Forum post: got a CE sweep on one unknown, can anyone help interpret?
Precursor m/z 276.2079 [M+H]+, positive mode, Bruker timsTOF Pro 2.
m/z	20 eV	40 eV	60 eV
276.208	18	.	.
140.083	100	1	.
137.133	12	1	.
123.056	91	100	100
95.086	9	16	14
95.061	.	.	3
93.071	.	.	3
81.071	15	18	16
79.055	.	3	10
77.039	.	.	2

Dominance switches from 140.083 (C6H10N3O+) to 123.056 (C6H7N2O+) across the collision energy range.
FRAGMENTS	140.083 C6H10N3O+; 137.133 C10H17+; 123.056 C6H7N2O+; 95.086 C7H11+; 81.071 C6H9+; 79.055 C6H7+
FORMULA	C16H25N3O
SMILES	[nH]1nc(C(=O)NC2CCCCC23CCCC3)c(C)c1C
